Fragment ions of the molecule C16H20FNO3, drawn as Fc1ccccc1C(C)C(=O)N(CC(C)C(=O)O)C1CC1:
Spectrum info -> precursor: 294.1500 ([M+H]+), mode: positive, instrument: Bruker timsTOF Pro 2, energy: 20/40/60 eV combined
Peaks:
{"mz": [70.0659, 77.0394, 98.0970, 103.0548, 123.0612, 126.0920, 144.1026, 220.1143, 276.1408], "y": [6, 15, 2, 55, 100, 23, 40, 4, 19], "ann": ["C4H8N+", "", "C6H12N+", "", "C8H8F+", "C7H12NO+", "C7H14NO2+", "C13H15FNO+", "C16H19FNO2+"]}
Collision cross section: 162.3
